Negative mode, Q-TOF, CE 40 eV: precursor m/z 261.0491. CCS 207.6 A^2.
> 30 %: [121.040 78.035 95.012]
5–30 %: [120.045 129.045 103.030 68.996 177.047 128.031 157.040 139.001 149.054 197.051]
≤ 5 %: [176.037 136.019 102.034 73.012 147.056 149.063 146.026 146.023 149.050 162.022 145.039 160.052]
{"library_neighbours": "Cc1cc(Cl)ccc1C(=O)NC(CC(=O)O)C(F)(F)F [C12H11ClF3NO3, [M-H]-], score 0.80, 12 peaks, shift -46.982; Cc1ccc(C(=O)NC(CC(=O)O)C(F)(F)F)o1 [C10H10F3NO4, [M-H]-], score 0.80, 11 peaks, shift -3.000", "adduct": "[M-H]-", "formula": "C10H9F3N2O3", "fragments": "129.045 C8H5N2-; 121.040 C6H5N2O-; 120.045 C7H6NO-; 95.012 C3H2F3-; 78.035 C5H4N-", "smiles": "O=C(O)CC(NC(=O)c1ccncc1)C(F)(F)F", "name": "4,4,4-trifluoro-3-[(pyridin-4-yl)formamido]butanoic acid"}
